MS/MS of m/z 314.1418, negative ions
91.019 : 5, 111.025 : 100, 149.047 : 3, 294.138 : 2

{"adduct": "[M-H]-", "neutral_mass": "315.1495", "formula": "C16H18FN5O", "fragments": "111.025 C6H4FO-, 91.019 C6H3O-", "smiles": "n1c(NCC(CC)Oc2ccccc2F)ccc2nnc(C)n12", "name": "N-[2-(2-fluorophenoxy)butyl]-3-methyl-[1,2,4]triazolo[4,3-b]pyridazin-6-amine", "instrument": "Bruker timsTOF Pro 2", "collision_energy": "20/40/60 eV combined", "ccs": "175.9"}
